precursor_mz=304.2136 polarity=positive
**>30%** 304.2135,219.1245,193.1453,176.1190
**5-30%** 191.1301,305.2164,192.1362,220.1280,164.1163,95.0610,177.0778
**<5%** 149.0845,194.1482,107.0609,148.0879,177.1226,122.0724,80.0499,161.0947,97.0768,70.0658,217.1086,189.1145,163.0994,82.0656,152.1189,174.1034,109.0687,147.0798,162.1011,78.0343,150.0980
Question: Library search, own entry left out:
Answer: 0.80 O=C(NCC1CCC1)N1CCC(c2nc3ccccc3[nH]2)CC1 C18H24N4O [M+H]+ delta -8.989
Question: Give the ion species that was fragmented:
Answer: [M+H]+
Question: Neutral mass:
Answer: 303.2059
Question: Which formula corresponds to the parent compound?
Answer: C16H25N5O
Question: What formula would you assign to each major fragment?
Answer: 219.1245 C11H15N4O+, 193.1453 C10H17N4+, 191.1301 C10H15N4+, 177.0778 C8H9N4O+, 176.1190 C10H14N3+, 148.0879 C8H10N3+, 107.0609 C6H7N2+, 95.0610 C5H7N2+
Question: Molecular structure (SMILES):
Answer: Cc1cc(CNC(=O)NC2CC2(C)C)nc(N2CCCC2)n1
Question: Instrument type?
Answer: Bruker timsTOF Pro 2
Question: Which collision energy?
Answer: 20/40/60 eV combined
Question: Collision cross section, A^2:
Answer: 183.2
